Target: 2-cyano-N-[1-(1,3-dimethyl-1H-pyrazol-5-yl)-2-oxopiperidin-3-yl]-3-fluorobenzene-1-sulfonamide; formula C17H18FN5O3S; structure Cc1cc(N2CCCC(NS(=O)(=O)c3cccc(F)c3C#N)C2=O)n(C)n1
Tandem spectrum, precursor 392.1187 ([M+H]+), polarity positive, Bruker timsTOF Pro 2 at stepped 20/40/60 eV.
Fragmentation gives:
95.0607 4 C5H7N2+
96.0681 4
110.0749 7
112.0870 4 C5H10N3+
113.0713 13 C5H9N2O+
122.0715 5 C6H8N3+
123.0922 5 C7H11N2+
124.0874 45 C6H10N3+
136.0873 7 C7H10N3+
137.0955 8
162.1028 5 C9H12N3+
164.1189 20
167.9918 4 C7H3FNOS+
179.1298 13
186.0024 11 C7H5FNO2S+
205.0777 5
207.1244 18 C10H15N4O+
392.1191 100 C17H19FN5O3S+
CCS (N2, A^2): 186.5
